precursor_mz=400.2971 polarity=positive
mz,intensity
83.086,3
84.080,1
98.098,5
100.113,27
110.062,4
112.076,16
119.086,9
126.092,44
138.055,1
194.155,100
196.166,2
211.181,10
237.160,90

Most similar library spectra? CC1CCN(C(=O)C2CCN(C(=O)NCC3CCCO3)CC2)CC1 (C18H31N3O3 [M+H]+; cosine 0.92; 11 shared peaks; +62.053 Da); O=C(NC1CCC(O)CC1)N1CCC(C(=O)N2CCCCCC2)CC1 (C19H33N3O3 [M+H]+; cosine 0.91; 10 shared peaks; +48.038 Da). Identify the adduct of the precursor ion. [M+H]+. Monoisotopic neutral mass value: 399.2886. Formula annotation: C24H37N3O2. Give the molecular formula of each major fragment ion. 237.160 C13H21N2O2+, 194.155 C12H20NO+, 126.092 C7H12NO+. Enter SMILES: CC(C)c1ccc(CCNC(=O)N2CCC(C(=O)N3CCCCCC3)CC2)cc1. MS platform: Bruker timsTOF Pro 2. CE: 40 eV. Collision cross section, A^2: 199.0.
